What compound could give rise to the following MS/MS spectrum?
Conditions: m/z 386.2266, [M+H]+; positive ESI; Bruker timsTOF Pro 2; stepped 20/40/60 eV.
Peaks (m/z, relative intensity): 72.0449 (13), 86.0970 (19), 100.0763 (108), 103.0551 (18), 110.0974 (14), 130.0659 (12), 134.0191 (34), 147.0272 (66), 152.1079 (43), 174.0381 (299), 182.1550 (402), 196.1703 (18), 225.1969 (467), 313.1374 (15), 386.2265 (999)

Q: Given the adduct [M+H]+, what is the neutral mass? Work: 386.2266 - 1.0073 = 385.2193 Da.
Accurate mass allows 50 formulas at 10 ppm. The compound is C22H31N3OS (+1.4 ppm, 9 rings plus double bonds).
Fragment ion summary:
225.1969 C13H25N2O+, loss of C9H7NS
182.1550 C11H20NO+, loss of C11H12N2S
174.0381 C10H8NS+, loss of C12H24N2O
152.1079 C9H14NO+, loss of C13H18N2S
100.0763 C5H10NO+, loss of C17H22N2S
Interpreted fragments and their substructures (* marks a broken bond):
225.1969 *CN1CCC(CCC(=O)N(CC)CC)CC1
174.0381 *Cc1ncc(-c2ccccc2)s1
152.1079 *CN1CCC(CCC(*)=O)CC1
100.0763 *C(=O)N(CC)CC
Spectrum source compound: CCN(CC)C(=O)CCC1CCN(Cc2ncc(-c3ccccc3)s2)CC1, C22H31N3OS.
